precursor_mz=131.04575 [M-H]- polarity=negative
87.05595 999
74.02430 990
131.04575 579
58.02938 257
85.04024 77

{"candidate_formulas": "C4H8N2O3 (-3.5 ppm)", "formula": "C4H8N2O3", "precursor_ion": "C4H7N2O3-", "diagnostic_ions": "74.02430 = glycinate", "class": "Amino acids, peptides, and analogues", "smiles": "NCC(=O)NCC(=O)O", "name": "Glycylglycine", "instrument": "Orbitrap ID-X", "collision_energy": "20% (normalized)"}
